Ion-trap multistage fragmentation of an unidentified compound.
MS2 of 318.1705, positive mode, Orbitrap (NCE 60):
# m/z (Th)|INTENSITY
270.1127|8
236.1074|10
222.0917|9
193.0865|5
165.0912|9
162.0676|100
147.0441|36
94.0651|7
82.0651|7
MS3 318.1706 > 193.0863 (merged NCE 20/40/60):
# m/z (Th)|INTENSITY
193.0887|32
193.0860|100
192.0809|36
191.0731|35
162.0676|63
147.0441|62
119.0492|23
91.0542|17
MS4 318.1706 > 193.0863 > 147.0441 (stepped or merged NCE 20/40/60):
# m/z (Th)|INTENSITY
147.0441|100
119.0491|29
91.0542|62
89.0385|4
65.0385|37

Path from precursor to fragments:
C18H24NO4+ -(C7H11NO)-> C11H13O3+ -(C2H6O)-> C9H7O2+
Adduct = [M+H]+
Formula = C18H23NO4
Smiles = COc1cc2c(cc1OC)C1C(O)C(OC)C=C3CCN(C2)C31
Name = Galanthine
